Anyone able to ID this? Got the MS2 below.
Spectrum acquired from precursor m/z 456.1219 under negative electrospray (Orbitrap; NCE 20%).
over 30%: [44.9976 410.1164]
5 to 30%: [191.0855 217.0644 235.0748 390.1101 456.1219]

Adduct [M+HCOO]- -> M = 456.1219 - 44.9982 = 411.1237 Da
For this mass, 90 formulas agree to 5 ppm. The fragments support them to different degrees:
C14H18FN9O3S -0.1 ppm, 100%
C22H22FN3S2 -0.5 ppm, 100%
C16H21F4N3O3S -0.7 ppm, 100%
C14H15F6N7O -1.3 ppm, 100%
C17H14F5N7 +1.5 ppm, 100%
Same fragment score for C16H21F4N3O3S and C17H14F5N7; reported formula C16H21F4N3O3S (error -0.7 ppm, RDBE 6).
Assigned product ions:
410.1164 C16H20F4N3O3S-, loss of formic acid from the adduct (CH2O2)
390.1101 C16H19F3N3O3S-, loss of CH3FO2
191.0855 C7H15N2O2S-, loss of C10H7F4NO3
Likely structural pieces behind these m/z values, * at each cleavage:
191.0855 *NC1CCN(S(=O)(=O)CC)CC1
Record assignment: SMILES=CCS(=O)(=O)N1CCC(NC(=O)NCc2ccc(F)cc2C(F)(F)F)CC1; formula=C16H21F4N3O3S
Remember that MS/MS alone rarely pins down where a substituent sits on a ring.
